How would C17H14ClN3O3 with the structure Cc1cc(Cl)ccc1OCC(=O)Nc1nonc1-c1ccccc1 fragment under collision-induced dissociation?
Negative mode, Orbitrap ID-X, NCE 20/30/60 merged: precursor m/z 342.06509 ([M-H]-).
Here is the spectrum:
[141.01075, 100] [C7H6ClO-] [342.06434, 18] [C17H13ClN3O3-] [239.02226, 8] [223.02769, 6] [165.02195, 2]
